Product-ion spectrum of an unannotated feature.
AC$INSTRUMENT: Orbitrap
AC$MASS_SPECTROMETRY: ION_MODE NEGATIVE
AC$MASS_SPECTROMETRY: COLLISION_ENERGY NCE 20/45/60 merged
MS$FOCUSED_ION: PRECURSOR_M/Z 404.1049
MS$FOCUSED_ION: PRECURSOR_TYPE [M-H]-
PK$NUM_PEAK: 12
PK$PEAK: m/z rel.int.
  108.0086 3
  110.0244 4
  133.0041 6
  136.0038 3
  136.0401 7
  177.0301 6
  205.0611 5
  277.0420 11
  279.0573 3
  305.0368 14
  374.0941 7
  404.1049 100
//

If [M-H]- is correct, the neutral compound is 404.1049 + 1.0073 = 405.1122 Da.
Formula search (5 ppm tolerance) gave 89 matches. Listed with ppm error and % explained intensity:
C18H21ClN5O2P +0.1 ppm, 90%
C12H14F3N9O4 +0.2 ppm, 90%
C13H18F2N7O4P -1.0 ppm, 100%
C19H17F2N3O5 -3.6 ppm, 100%
Equal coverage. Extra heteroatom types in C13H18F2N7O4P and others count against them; C19H17F2N3O5 stands (-3.6 ppm, RDBE 12).
Annotated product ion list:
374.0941 C18H14F2N3O4-, loss of formaldehyde (CH2O)
205.0611 C10H9N2O3-, loss of C9H7F2NO2
177.0301 C8H5N2O3-, loss of C11H11F2NO2
136.0401 C7H6NO2-, loss of C12H10F2N2O3
133.0041 C6HN2O2-, loss of C13H15F2NO3
110.0244 C5H4NO2-, loss of C14H12F2N2O3
Portions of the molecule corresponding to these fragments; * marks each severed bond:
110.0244 *C(=O)N1C(C)COC1*
Hit: Cabotegravir, C19H17F2N3O5, CC1COC2Cn3cc(C(=O)NCc4ccc(F)cc4F)c(=O)c(O)c3C(=O)N12
